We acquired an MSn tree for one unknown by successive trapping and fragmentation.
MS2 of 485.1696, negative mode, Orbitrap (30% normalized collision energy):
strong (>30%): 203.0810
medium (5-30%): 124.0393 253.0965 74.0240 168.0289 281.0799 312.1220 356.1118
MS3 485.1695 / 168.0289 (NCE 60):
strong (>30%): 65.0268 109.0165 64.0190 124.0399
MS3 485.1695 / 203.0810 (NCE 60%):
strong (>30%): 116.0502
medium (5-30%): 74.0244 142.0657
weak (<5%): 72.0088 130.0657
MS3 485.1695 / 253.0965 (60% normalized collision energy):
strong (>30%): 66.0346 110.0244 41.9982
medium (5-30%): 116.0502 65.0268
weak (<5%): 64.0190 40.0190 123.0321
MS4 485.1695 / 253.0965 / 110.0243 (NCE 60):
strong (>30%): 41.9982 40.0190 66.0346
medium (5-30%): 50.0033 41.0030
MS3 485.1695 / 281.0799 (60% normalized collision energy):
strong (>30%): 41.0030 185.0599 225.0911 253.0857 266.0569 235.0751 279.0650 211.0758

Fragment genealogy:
C28H25N2O6-, minus C17H14O4 gives C11H11N2O2-
Question: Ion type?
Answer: [M-H]-
Question: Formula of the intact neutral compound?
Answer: C28H26N2O6
Question: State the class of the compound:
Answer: Coumarins and derivatives
Question: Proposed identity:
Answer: EiM07-28450
Question: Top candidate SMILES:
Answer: o1c(=O)c(CCC(=O)NC(Cc2c[nH]c3ccccc23)C(=O)O)c(C)c2cc3c(C)c(C)oc3cc12
